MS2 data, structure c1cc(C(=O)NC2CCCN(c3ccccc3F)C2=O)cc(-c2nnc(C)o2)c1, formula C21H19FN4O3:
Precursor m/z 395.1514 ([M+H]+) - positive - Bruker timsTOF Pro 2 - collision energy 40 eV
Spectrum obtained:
187.051:999 164.088:692[C10H11FN+] 159.056:199[C9H7N2O+] 124.056:179[C7H7FN+] 192.083:106[C11H11FNO+] 118.029:97 90.034:67[C6H4N+] 122.041:48[C7H5FN+] 186.066:24[C10H8N3O+]
Collision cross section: 200.0
